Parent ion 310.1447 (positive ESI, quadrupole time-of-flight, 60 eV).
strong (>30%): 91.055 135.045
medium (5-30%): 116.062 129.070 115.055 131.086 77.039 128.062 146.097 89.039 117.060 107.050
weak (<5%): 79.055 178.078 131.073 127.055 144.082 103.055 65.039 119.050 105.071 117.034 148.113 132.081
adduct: [M+H]+
neutral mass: 309.1365
precursor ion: C19H20NO3+
fragments: 135.045 C8H7O2+; 129.070 C10H9+; 116.062 C9H8+; 115.055 C9H7+; 91.055 C7H7+
diagnostic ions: 91.055 = benzyl/tropylium, 77.039 = phenyl
formula: C19H19NO3
rdbe: 11
groups: carboxylic acid; amide; benzene ring
smiles: CC1Cc2ccccc2CN1C(=O)Cc1cccc(C(=O)O)c1
